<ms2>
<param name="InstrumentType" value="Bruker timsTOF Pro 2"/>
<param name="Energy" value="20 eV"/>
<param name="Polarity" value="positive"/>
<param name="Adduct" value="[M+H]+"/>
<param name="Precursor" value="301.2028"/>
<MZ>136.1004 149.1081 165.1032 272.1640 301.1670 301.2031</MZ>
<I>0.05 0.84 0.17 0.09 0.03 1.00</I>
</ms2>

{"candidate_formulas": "C17H24N4O (+1.7 ppm), C15H29N2O2P (-3.8 ppm), C16H28O5 (+6.2 ppm); 11 CHNOPSFCl formulas within 10 ppm", "formula": "C17H24N4O", "fragments": "272.1640 C15H20N4O+; 165.1032 C9H13N2O+; 149.1081 C9H13N2+", "rdbe": "8", "groups": "tertiary amine, pyridine, imidazole", "smiles": "CCN(Cc1ccncc1)CC1CCOC1c1nccn1C"}
